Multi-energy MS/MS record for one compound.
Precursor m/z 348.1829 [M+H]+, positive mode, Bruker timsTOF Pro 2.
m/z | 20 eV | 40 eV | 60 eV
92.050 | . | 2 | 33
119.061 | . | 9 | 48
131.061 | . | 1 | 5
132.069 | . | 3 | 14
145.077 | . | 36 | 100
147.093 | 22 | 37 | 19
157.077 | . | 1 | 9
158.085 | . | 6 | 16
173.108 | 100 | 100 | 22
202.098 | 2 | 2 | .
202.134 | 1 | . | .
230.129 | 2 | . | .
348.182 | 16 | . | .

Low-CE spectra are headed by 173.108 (C11H13N2+); high-CE spectra are headed by 145.077 (C9H9N2+).
1. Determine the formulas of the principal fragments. 173.108 C11H13N2+, 158.085 C10H10N2+, 147.093 C9H11N2+, 145.077 C9H9N2+, 132.069 C8H8N2+, 119.061 C7H7N2+, 92.050 C6H6N+
2. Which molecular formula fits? C20H21N5O
3. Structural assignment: CCn1c(C(C)NCC(=O)Nc2ccc(C#N)cc2)nc2ccccc21
